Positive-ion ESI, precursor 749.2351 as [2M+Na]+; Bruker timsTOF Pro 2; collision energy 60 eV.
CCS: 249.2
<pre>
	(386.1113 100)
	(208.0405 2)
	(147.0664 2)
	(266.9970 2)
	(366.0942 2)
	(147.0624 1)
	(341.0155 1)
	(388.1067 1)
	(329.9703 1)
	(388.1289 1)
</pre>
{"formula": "C20H17N3O4", "precursor_ion": "C40H34N6NaO8+", "fragments": "386.1113 C20H17N3NaO4+", "rdbe": "14", "smiles": "COc1cccc(CNC(=O)Cn2cnc3c(oc4ccccc43)c2=O)c1"}
